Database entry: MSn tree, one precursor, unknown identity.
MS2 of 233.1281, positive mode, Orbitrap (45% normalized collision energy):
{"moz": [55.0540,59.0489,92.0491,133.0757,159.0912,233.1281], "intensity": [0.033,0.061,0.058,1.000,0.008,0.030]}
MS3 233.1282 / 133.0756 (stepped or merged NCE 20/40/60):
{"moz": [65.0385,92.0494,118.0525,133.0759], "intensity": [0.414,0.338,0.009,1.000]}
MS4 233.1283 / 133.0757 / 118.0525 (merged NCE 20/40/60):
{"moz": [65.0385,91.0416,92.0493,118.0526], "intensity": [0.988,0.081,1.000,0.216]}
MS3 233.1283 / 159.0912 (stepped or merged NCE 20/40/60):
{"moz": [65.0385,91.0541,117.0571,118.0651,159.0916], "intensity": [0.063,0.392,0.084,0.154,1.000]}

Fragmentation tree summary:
C13H17N2O2+, minus C5H8O2 gives C8H9N2+, minus CH3 gives C7H6N2+
C13H17N2O2+, minus C3H6O2 gives C10H11N2+
Q: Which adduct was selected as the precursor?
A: [M+H]+
Q: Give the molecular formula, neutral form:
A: C13H16N2O2
Q: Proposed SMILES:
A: Cc1nc2ccccc2n1C(C(=O)O)C(C)C
